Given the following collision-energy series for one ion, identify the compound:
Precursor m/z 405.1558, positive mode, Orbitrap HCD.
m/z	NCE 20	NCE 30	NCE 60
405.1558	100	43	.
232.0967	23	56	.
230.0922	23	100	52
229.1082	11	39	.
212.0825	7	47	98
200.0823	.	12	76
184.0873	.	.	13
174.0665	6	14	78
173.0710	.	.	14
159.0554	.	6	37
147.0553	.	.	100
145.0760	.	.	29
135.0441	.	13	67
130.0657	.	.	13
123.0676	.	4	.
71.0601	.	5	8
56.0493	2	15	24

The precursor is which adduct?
[M+H]+
Determine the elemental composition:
C22H20N4O4
Compound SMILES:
O=C(CC1COc2ccccc2O1)N1CC(n2nc(-c3ccncc3)ccc2=O)C1
